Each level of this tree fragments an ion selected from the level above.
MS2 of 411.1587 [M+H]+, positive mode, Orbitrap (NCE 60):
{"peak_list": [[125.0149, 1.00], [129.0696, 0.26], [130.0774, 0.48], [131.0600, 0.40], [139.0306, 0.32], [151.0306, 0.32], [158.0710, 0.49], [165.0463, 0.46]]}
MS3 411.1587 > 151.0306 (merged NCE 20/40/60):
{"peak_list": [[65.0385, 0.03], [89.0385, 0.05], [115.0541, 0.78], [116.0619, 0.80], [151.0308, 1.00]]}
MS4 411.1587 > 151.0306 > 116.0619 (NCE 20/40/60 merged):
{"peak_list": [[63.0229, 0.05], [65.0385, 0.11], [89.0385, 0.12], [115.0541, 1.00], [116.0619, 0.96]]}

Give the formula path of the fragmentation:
C22H24ClN4O2+ -(C13H16N4O2)-> C9H8Cl+ -(Cl)-> C9H8+
Q: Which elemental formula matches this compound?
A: C22H23ClN4O2
Q: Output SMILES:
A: Cc1nccn1-c1ncccc1CNC(=O)C1(c2ccccc2Cl)CCOCC1
